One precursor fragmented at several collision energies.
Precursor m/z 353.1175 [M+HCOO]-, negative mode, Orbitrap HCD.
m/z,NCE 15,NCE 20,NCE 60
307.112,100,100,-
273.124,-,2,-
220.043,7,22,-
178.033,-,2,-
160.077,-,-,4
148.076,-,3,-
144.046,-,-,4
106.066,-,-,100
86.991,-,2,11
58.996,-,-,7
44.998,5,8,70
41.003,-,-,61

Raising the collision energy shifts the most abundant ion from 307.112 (C15H19N2O3S-) to 106.066 (C7H8N-).
FRAGMENTS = 307.112 C15H19N2O3S-; 220.043 C11H10NO2S-; 106.066 C7H8N-; 86.991 C3H3OS-; 41.003 C2HO-
FORMULA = C15H20N2O3S
SMILES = C(SCC(=O)N1CCOCC1)C(=O)Nc1ccc(C)cc1
NAME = N-(4-methylphenyl)-2-{[2-(4-morpholinyl)-2-oxoethyl]sulfanyl}acetamide
